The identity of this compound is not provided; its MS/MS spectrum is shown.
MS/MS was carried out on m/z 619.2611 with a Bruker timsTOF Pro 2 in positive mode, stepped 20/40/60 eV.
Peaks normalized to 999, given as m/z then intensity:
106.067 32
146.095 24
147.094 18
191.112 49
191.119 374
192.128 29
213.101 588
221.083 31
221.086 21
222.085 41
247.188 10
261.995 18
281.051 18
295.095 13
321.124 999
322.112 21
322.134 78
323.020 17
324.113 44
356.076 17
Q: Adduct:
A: [2M+Na]+
Q: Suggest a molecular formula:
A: C14H22N2O3S
Q: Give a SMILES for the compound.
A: CCC(Nc1ccc(CS(=O)(=O)C(C)C)cc1)C(N)=O
